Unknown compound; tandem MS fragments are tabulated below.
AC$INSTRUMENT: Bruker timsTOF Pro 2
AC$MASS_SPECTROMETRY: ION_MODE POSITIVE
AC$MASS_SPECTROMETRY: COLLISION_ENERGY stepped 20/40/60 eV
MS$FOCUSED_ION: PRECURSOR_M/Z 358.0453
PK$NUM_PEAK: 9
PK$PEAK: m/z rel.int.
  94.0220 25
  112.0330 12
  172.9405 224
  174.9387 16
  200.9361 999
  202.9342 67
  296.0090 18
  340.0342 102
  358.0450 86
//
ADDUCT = [M+H]+
FORMULA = C15H17BrFNO3
SMILES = O=C(O)CCC1CCCN(C(=O)c2cc(F)ccc2Br)C1
